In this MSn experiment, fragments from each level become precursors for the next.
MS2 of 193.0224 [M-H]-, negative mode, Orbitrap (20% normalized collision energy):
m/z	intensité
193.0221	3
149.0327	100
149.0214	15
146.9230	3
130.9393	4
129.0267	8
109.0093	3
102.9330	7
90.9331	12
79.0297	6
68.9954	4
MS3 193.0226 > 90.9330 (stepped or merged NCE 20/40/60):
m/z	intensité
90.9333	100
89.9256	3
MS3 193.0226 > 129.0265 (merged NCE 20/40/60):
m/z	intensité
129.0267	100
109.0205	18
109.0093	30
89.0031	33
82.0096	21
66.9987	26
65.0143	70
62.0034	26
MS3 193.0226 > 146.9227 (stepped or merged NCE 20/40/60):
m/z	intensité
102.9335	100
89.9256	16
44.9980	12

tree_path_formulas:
C6H4F3N2O2- -(CHFO2)-> C5H3F2N2-
Q: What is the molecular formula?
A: C6H5F3N2O2
Q: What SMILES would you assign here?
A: c1(C(F)(F)F)c(C(=O)O)cnn1C
